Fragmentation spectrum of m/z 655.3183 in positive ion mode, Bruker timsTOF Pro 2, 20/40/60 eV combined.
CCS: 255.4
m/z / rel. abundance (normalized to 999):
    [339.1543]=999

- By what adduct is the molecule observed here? [2M+Na]+
- Calc. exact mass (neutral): 316.1648
- Provide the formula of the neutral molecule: C15H20N6O2
- Assign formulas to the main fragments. 339.1543 C15H20N6NaO2+
